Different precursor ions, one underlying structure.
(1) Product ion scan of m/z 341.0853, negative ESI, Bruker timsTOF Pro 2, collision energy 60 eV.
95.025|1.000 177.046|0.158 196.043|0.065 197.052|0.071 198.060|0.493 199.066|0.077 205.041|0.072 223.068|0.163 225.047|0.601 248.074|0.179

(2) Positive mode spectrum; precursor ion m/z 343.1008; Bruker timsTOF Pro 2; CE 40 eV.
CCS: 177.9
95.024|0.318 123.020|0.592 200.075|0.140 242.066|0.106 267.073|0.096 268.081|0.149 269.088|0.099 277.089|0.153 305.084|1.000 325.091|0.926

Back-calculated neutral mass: 342.0926 from 341.0853 as [M-H]-, 342.0935 from 343.1008 as [M+H]+.
Formula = C17H12F2N4O2
Fragments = from the [M+H]+ precursor, 325.091 C17H11F2N4O+; 277.089 C16H10FN4+; 200.075 C12H9FN2+; 123.020 C5H3N2O2+; 95.024 C4H3N2O+
Smiles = O=C(Nc1ccc(F)cc1Nc1ccccc1F)c1ccc(=O)[nH]n1
Name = N-{4-fluoro-2-[(2-fluorophenyl)amino]phenyl}-6-oxo-1,6-dihydropyridazine-3-carboxamide
